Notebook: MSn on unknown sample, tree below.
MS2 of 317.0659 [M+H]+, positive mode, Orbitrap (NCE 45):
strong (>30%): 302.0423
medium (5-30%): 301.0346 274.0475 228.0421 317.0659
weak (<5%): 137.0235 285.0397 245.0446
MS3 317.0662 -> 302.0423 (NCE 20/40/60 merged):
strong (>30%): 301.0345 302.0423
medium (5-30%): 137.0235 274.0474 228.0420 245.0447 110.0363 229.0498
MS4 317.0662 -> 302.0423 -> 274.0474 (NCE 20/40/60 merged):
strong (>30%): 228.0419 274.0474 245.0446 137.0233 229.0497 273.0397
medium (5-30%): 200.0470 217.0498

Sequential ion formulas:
C16H13O7+ -(CH3)-> C15H10O7+ -(CO)-> C14H10O6+
Formula: C16H12O7
Np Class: Shikimates and Phenylpropanoids; Flavonoids
Name: 3-O-Methylquercetin
Smiles: COc1c(-c2ccc(O)c(O)c2)oc2cc(O)cc(O)c2c1=O
